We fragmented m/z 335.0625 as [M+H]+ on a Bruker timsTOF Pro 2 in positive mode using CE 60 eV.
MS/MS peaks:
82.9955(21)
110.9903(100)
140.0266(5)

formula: C16H15ClN2O2S
precursor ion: C16H16ClN2O2S+
smiles: CN(C(=O)c1ccsc1)C1CCN(c2ccccc2Cl)C1=O
